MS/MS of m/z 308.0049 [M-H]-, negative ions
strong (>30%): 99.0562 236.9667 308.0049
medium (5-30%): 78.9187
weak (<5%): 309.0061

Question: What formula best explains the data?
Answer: C12H12BrN3O2
Question: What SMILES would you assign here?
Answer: c1(Br)cccc(-c2noc(CC(=O)NCC)n2)c1
Question: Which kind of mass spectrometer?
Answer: Bruker timsTOF Pro 2
Question: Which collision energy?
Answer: 20 eV
Question: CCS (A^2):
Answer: 163.4
